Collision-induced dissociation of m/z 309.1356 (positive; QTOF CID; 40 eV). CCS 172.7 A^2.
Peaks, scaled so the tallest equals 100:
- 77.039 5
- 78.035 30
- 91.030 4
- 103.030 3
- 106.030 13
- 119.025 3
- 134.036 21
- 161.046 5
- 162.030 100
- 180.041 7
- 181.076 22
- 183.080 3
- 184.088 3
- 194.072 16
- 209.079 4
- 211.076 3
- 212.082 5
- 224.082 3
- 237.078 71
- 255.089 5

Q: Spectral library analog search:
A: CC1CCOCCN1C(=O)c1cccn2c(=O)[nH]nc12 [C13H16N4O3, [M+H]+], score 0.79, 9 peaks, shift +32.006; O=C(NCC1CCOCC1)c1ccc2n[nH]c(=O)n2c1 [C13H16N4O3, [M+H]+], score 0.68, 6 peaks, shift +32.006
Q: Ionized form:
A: [M+H]+
Q: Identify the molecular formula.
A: C17H16N4O2
Q: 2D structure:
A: O=C(c1cccn2c(=O)[nH]nc12)N(CC1CC1)c1ccccc1
